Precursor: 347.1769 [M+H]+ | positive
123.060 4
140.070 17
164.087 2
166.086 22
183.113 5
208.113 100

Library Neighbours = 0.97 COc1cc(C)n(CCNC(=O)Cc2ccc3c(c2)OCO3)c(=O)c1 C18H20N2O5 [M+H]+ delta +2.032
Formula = C19H23FN2O3
Groups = amide; methoxy; benzene ring; pyridine; aryl fluoride
Smiles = COc1cc(C)n(CCNC(=O)CCc2ccc(F)c(C)c2)c(=O)c1
Instrument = Orbitrap ID-X
Collision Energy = 30% (normalized)
